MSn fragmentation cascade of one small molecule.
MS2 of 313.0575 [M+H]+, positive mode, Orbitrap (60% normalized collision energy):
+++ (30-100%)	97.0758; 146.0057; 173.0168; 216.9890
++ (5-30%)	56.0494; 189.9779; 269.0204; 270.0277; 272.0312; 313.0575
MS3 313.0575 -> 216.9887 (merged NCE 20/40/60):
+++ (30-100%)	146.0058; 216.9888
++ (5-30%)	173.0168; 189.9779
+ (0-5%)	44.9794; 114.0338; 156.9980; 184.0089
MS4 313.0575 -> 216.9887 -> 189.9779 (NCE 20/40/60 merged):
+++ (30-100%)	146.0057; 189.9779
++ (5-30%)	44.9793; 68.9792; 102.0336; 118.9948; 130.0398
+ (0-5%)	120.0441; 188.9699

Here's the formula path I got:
C15H13N4S2+ -(C5H8N2)-> C10H5N2S2+ -(CHN)-> C9H4NS2+
Formula	C15H12N4S2
Smiles	Cc1cc(C)n(-c2ncnc3scc(-c4cccs4)c23)n1
